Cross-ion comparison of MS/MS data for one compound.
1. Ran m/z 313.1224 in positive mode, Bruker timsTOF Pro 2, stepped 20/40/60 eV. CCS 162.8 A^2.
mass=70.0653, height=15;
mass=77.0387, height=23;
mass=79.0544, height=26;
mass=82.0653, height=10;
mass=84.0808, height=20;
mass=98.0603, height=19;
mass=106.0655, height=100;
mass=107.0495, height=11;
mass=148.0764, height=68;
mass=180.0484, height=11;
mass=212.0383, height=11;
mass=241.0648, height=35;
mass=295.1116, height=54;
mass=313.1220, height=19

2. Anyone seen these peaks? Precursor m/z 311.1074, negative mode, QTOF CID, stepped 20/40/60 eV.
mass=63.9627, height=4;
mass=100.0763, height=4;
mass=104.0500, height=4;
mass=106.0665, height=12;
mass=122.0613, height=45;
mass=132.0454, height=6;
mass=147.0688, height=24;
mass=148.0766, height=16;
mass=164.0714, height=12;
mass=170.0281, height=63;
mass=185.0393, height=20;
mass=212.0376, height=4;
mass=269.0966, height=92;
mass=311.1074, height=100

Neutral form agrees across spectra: 312.1151 from 313.1224 as [M+H]+, 312.1147 from 311.1074 as [M-H]-.
- Empirical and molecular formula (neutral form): C14H20N2O4S
- Major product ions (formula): from the [M+H]+ precursor, 295.1116 C14H19N2O3S+; 241.0648 C10H13N2O3S+; 148.0764 C9H10NO+; 106.0655 C7H8N+; 77.0387 C6H5+
- Elucidated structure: c1(S(=O)(=O)N2CCCC2CO)cc(NC(C)=O)ccc1C
